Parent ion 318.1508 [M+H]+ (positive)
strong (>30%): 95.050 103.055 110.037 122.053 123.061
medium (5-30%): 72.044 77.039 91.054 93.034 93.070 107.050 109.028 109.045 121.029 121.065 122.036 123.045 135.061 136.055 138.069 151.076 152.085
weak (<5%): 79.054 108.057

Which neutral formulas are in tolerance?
C11H20FN7OS (+0.4 ppm), C18H20FNO3 (+2.5 ppm), C11H17F2N7O2 (+7.4 ppm), C13H23N3O4S (+8.2 ppm), C11H25F2N3OS2 (+8.9 ppm); 37 CHNOPSFCl formulas within 10 ppm
State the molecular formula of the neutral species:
C18H20FNO3
What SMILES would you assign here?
CCOc1ccccc1OCC(=O)NCCc1ccc(F)cc1
Title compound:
2-(2-ethoxyphenoxy)-N-[2-(4-fluorophenyl)ethyl]acetamide
MS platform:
Bruker timsTOF Pro 2
Collision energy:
40 eV
Collision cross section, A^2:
173.1
